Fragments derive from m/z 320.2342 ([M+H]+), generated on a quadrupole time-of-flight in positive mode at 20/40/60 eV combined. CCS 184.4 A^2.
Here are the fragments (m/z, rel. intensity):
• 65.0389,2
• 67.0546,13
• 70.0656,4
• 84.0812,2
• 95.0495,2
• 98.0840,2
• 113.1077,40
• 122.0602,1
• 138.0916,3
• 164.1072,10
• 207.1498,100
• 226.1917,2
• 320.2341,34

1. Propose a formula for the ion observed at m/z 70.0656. C4H8N+
2. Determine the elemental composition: C18H29N3O2
3. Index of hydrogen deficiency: 6
4. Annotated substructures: amide, tertiary amine, piperidine, piperazine
5. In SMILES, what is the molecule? CC(C(=O)N1CCCCC1)N1CCN(C(=O)C2CC=CC2)CC1
6. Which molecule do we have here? 2-[4-(cyclopent-3-ene-1-carbonyl)piperazin-1-yl]-1-(piperidin-1-yl)propan-1-one
